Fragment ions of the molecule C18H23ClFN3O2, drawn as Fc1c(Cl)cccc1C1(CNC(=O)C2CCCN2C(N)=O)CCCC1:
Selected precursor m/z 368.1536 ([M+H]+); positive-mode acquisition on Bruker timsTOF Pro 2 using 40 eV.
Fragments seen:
70.0658 | 53 [C4H8N+]
81.0705 | 4 [C6H9+]
98.0607 | 4 [C5H8NO+]
113.0714 | 64 [C5H9N2O+]
114.0556 | 6
125.0715 | 4 [C6H9N2O+]
134.0535 | 5 [C9H7F+]
141.0665 | 38 [C6H9N2O2+]
143.0062 | 100 [C7H5ClF+]
157.0228 | 9 [C8H7ClF+]
169.0220 | 29 [C9H7ClF+]
211.0689 | 19 [C12H13ClF+]
228.0960 | 16 [C12H16ClFN+]
325.1483 | 9 [C17H23ClFN2O+]
